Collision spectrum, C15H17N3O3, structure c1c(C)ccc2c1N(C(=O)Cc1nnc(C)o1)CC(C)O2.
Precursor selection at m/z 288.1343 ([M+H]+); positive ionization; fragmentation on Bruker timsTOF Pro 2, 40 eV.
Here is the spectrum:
mz: 107.0496 122.0605 125.0353 134.0607 134.0973 135.0708 147.0683 148.0759 162.0918 163.0993 164.1076 190.0869
int: 11 10 17 100 10 9 17 12 73 47 43 73
ann: [C7H7O+] [C7H8NO+] [C5H5N2O2+] [C8H8NO+] [C9H12N+] - [C9H9NO+] [C9H10NO+] [C10H12NO+] [C10H13NO+] [C10H14NO+] [C11H12NO2+]
